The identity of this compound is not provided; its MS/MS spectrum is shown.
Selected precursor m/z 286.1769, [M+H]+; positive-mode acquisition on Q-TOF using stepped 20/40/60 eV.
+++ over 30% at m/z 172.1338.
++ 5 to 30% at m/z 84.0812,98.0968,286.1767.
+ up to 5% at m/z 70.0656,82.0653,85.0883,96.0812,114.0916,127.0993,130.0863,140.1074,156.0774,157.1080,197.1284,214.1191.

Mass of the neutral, [M+H]+ basis: 286.1769 - 1.0073 = 285.1696 Da
Filtering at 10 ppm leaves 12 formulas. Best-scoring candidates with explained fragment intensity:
C13H23N3O4 +2.7 ppm, 99%
C11H20FN7O -6.0 ppm, 35%
C12H26F2NO2P +9.5 ppm, 90%
m/z 156.0774 fits C13H23N3O4 (as C6H10N3O2+) and rules out C12H26F2NO2P.
Chosen: C13H23N3O4. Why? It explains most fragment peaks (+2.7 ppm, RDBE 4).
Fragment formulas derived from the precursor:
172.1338 C9H18NO2+, loss of C4H6N2O2
98.0968 C6H12N+, loss of C7H12N2O4
85.0883 C5H11N+, loss of C8H13N2O4
84.0812 C5H10N+, loss of C8H14N2O4
70.0656 C4H8N+, loss of C9H16N2O4
Substructures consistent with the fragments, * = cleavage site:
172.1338 *CN1CC(COC)OC(C)(C)C1
Identified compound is 6-(methoxymethyl)-4-{[5-(methoxymethyl)-1,2,4-oxadiazol-3-yl]methyl}-2,2-dimethylmorpholine; C13H23N3O4; COCc1nc(CN2CC(COC)OC(C)(C)C2)no1
